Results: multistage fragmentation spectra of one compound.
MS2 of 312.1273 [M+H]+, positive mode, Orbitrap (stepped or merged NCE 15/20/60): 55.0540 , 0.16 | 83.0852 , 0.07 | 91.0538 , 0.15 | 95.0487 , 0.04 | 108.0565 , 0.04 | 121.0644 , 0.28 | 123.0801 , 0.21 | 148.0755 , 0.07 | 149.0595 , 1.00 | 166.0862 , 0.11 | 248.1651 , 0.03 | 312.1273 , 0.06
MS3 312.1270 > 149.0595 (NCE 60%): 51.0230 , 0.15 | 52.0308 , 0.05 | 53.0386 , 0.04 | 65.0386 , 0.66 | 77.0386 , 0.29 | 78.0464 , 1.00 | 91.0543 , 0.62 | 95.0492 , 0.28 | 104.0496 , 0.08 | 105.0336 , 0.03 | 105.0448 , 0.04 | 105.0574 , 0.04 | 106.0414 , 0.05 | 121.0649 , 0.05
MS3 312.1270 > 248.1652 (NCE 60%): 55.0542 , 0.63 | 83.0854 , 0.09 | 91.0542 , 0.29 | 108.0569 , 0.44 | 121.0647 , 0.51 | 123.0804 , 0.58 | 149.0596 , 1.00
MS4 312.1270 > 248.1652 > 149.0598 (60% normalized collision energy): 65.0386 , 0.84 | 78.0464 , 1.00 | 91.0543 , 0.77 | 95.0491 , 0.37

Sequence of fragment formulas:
C15H22NO4S+ -(C6H13NO2S)-> C9H9O2+
FORMULA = C15H21NO4S
SMILES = COc1ccc(C(=O)NS(=O)(=O)C2CCCCC2)c(C)c1
